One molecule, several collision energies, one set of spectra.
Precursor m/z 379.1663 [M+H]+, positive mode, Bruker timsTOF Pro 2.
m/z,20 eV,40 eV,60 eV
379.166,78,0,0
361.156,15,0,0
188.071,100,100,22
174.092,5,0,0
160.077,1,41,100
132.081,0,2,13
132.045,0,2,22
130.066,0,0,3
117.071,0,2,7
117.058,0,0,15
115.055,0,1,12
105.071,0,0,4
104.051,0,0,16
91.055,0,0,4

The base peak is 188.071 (C11H10NO2+) when the collision energy is low and 160.077 (C10H10NO+) when it is high.
{"fragments": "361.156 C22H21N2O3+, 188.071 C11H10NO2+, 160.077 C10H10NO+, 132.081 C9H10N+, 132.045 C8H6NO+, 117.058 C8H7N+, 115.055 C9H7+, 104.051 C7H6N+", "formula": "C22H22N2O4", "smiles": "O=C(O)C1CN(C(=O)c2cccc(N3CCCC3=O)c2)CC1c1ccccc1"}
